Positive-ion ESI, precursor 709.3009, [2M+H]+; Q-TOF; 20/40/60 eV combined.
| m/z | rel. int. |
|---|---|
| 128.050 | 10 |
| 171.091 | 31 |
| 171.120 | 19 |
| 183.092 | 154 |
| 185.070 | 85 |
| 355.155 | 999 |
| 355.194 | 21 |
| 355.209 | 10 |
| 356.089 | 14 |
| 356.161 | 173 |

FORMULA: C22H18N4O
PRECURSOR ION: C44H37N8O2+
FRAGMENTS: 355.155 C22H19N4O+; 185.070 C11H9N2O+; 183.092 C12H11N2+; 171.091 C11H11N2+
RDBE: 16
GROUPS: amide, benzene ring, pyridine, pyrazole
SMILES: O=C(c1nccc2ccccc12)N1CCc2c(cnn2-c2ccccc2)C1
